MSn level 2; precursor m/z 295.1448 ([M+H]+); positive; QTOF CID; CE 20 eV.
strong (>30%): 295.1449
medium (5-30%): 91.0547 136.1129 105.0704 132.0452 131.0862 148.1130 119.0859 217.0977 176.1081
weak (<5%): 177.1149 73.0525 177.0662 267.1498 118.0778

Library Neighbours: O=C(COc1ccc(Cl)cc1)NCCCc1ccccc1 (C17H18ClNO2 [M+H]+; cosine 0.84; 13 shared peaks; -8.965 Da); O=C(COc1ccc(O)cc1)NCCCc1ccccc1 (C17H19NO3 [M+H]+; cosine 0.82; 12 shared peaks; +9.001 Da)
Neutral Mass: 294.1368
Formula: C18H18N2O2
Fragments: 148.1130 C10H14N+, 136.1129 C9H14N+, 132.0452 C8H6NO+, 105.0704 C8H9+, 91.0547 C7H7+
Diagnostic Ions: 91.0547 = benzyl/tropylium
Groups: amide, nitrile, benzene ring
Smiles: C(CCNC(=O)COc1cccc(C#N)c1)c1ccccc1
